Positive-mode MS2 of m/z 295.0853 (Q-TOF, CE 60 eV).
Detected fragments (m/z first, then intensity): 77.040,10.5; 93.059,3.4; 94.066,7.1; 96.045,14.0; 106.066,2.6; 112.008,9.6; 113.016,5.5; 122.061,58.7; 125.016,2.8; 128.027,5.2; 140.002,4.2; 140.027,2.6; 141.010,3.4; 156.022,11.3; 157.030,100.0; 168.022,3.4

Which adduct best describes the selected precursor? [M+H]+. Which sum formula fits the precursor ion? C14H16ClN2O3+. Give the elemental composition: C14H15ClN2O3. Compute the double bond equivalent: 8. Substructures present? amide; methoxy; benzene ring; aryl chloride. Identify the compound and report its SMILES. c1(NC(=O)Cc2cc(C)on2)cc(C)c(Cl)cc1OC.
